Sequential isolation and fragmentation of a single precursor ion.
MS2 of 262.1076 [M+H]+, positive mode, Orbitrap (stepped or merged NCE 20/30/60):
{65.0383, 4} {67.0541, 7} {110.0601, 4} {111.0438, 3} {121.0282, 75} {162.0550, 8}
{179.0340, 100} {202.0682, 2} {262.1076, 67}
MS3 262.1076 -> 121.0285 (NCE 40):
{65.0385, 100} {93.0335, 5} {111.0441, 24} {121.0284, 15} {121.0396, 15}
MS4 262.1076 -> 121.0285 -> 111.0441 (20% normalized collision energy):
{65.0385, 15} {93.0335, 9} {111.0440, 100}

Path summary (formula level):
C14H16NO4+ -(C7H11NO2)-> C7H5O2+
1. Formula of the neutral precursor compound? C14H15NO4
2. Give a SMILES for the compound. O=C(O)COc1ccc(C(=O)N2CC=CCC2)cc1
